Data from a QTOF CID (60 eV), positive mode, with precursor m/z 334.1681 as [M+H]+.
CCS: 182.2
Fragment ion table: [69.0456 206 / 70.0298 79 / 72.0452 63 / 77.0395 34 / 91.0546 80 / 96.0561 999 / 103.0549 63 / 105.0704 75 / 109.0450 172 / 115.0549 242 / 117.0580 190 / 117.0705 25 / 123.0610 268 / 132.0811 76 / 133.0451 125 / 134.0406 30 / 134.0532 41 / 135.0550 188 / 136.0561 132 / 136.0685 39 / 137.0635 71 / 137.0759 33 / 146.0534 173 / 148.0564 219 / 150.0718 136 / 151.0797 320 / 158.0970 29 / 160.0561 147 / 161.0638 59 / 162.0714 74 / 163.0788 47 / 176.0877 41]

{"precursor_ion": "C16H21FN5O2+", "fragments": "151.0797 C9H10FN+, 123.0610 C8H8F+, 96.0561 C4H6N3+", "formula": "C16H20FN5O2", "rdbe": "9", "smiles": "n1cn(C)nc1CNC(=O)N1CCOC(c2ccc(F)c(C)c2)C1"}
